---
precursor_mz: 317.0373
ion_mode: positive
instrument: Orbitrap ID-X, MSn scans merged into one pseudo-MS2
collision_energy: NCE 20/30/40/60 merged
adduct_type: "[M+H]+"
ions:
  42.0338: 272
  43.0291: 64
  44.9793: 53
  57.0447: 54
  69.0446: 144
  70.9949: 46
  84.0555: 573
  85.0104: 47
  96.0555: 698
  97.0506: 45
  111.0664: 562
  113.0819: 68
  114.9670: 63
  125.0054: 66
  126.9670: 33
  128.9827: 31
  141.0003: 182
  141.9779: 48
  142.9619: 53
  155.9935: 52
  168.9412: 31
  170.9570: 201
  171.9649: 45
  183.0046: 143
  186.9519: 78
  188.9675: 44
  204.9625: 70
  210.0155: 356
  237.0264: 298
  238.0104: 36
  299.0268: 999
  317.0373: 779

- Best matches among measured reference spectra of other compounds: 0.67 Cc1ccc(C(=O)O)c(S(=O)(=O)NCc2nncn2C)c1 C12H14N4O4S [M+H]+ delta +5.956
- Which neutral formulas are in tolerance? C10H12N4O4S2 (+0.1 ppm), C18H8N2O2S (-2.0 ppm), C14H11ClF2O4 (-4.3 ppm); 43 CHNOPSFCl formulas within 5 ppm
- Suggest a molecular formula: C10H12N4O4S2
- Which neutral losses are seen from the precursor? H2O (water) to 299.0268
- Tentative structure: Cc1csc(C(=O)O)c1S(=O)(=O)NCc1nncn1C
